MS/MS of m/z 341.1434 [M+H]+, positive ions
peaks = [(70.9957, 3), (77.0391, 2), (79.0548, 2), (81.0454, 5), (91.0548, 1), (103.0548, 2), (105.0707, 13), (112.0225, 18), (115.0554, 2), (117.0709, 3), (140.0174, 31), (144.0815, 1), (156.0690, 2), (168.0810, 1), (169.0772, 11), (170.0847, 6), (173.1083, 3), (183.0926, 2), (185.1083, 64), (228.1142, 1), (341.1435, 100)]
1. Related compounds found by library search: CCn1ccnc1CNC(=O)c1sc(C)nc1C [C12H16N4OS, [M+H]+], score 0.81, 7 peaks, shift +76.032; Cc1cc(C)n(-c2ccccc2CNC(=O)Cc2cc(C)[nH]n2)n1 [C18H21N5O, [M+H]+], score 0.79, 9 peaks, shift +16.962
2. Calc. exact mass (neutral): 340.1358
3. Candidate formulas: C18H20N4OS (+1.0 ppm), C7H20ClF3N8O2 (+3.3 ppm), C17H25ClN2OS (-4.4 ppm), C19H21N2O2P (+6.1 ppm), C22H22ClF (-9.7 ppm); 60 CHNOPSFCl formulas within 10 ppm
4. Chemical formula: C18H20N4OS
5. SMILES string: Cc1nc(C)c(C(=O)NCc2nccn2CCc2ccccc2)s1
6. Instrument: Bruker timsTOF Pro 2
7. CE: stepped 20/40/60 eV
8. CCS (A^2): 178.1
